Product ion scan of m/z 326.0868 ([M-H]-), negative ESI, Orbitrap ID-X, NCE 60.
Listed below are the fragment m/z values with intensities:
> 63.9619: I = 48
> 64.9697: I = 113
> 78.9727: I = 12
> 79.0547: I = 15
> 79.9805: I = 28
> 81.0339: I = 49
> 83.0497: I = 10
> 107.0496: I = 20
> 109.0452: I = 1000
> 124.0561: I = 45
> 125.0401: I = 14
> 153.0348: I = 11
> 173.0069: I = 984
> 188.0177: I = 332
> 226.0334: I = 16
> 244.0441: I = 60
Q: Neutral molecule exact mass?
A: 327.0941
Q: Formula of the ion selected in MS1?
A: C15H17FNO4S-
Q: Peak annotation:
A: 244.0441 C13H10NO2S-; 188.0177 C10H6NOS-; 109.0452 C7H6F-; 81.0339 C5H5O-; 64.9697 HO2S-
Q: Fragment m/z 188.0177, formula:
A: C10H6NOS-
Q: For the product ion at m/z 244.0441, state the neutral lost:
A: C2H7FO2
Q: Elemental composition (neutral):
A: C15H18FNO4S
Q: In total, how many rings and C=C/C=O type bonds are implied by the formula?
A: 7
Q: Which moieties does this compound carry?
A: alcohol; sulfonamide; benzene ring; furan; aryl fluoride
Q: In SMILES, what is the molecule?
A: Cc1cc(F)ccc1S(=O)(=O)NCC(C)(O)Cc1ccco1
